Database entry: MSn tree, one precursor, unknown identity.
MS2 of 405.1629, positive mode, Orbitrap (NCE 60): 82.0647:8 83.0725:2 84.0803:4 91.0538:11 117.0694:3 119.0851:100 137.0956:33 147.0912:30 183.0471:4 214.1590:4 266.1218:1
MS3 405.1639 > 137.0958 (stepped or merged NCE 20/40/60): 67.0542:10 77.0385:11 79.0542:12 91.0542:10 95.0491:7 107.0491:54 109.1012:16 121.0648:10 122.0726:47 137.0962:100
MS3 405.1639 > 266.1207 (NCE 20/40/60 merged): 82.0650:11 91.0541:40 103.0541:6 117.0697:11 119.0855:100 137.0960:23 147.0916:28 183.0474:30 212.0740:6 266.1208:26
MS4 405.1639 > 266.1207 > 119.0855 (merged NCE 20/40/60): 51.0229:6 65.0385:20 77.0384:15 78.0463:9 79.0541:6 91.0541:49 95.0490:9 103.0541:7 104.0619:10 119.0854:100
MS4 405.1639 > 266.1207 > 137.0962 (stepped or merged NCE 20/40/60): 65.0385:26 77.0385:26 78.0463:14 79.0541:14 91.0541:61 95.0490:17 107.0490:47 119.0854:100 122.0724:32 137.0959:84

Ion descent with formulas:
C21H26FN2O3S+ -(C7H6FNO)-> C14H20NO2S+ -(C5H9NO2S)-> C9H11+
- Adduct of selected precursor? [M+H]+
- Elemental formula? C21H25FN2O3S
- Proposed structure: Cc1cc(C)c(S(=O)(=O)N2CCCC(C(=O)Nc3ccccc3F)C2)c(C)c1
